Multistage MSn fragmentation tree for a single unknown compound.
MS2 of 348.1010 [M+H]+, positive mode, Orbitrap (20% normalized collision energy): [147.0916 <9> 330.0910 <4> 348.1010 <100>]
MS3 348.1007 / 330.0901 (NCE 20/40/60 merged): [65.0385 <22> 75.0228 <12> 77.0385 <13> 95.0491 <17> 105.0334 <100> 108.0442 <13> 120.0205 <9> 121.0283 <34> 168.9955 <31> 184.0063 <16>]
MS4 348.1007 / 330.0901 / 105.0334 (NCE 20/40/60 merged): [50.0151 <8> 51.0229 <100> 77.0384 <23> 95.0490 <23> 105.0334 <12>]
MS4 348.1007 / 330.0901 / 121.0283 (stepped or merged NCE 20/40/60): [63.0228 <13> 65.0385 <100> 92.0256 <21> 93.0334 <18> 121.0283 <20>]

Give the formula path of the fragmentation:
C16H18N3O4S+, minus H2O gives C16H16N3O3S+, minus C9H11N3O2S gives C7H5O+
C16H18N3O4S+, minus H2O gives C16H16N3O3S+, minus C9H11N3OS gives C7H5O2+
So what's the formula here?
C16H17N3O4S
Output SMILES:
O=C(O)c1cccc(S(=O)(=O)NC2CCc3nc(C)ncc3C2)c1
